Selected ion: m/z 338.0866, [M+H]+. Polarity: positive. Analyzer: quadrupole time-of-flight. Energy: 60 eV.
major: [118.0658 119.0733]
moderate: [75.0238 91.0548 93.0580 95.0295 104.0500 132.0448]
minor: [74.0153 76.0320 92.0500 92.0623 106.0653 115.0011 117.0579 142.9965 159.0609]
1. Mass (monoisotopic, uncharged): 337.0784
2. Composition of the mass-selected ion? C16H17FNO4S+
3. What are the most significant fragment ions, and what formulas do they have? 119.0733 C8H9N+; 104.0500 C7H6N+; 95.0295 C6H4F+
4. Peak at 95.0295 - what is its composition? C6H4F+
5. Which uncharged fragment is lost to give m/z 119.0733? C8H8FO4S
6. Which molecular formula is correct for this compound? C16H16FNO4S
7. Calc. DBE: 9
8. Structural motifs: amide, methoxy, benzene ring, aryl fluoride
9. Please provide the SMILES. COC(C)C(=O)Nc1ccc(S(=O)(=O)c2ccc(F)cc2)cc1
